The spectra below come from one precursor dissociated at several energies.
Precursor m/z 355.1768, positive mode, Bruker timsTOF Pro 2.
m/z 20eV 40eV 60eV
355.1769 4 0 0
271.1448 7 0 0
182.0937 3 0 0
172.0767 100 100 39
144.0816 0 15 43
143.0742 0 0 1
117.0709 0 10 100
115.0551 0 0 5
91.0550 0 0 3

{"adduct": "[M+H]+", "formula": "C19H22N4O3", "smiles": "C1(OC)CC(c2nnc(C)o2)N(C(=O)c2cc3c(C)cc(C)cc3[nH]2)C1"}
